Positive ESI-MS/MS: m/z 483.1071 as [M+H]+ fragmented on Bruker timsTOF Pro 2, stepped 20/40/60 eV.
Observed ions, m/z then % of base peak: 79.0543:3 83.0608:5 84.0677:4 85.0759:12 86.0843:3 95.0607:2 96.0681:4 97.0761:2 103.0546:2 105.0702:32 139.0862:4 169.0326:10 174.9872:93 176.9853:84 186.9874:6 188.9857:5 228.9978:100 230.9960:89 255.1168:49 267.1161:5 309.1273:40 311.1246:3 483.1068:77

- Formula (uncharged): C20H27BrN4O3S
- Deduced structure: Cc1ccc(S(=O)(=O)N2CCN(C(=O)CCn3nc(C)c(Br)c3C)CC2)cc1C
